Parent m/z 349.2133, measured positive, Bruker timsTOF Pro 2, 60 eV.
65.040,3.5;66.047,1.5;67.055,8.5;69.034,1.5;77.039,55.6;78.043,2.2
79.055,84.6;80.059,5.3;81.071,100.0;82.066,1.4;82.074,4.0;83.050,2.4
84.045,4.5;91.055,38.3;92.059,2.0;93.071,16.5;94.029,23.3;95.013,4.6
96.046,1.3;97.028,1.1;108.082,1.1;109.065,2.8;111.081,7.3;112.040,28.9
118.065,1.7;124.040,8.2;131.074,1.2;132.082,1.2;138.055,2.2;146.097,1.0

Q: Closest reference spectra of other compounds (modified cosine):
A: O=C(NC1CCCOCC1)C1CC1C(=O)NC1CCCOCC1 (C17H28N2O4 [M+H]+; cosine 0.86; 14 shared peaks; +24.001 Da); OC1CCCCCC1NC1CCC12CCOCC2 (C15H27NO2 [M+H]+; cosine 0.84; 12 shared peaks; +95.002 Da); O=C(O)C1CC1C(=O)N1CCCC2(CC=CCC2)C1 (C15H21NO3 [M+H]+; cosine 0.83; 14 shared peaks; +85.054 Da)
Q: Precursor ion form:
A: [M+H]+
Q: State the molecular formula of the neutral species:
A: C19H28N2O4
Q: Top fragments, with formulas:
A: 81.071 C6H9+; 79.055 C6H7+; 77.039 C6H5+
Q: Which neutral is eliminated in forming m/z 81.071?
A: C13H20N2O4
Q: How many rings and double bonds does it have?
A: 7
Q: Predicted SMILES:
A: O=C(NC1CC12CCOCC2)C1CC1C(=O)NC1CC12CCOCC2
Q: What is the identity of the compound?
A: (1R,2S)-N1,N2-bis({6-oxaspiro[2.5]octan-1-yl})cyclopropane-1,2-dicarboxamide
